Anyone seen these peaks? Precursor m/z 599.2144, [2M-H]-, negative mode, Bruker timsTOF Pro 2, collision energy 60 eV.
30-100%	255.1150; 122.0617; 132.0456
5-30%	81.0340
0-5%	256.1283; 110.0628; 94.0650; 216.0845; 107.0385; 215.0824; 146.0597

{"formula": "C16H16N2O4", "smiles": "Cc1nc(C2CC2)oc1C(=O)Nc1cccc(CC(=O)O)c1", "name": "2-[3-(2-cyclopropyl-4-methyl-1,3-oxazole-5-amido)phenyl]acetic acid"}
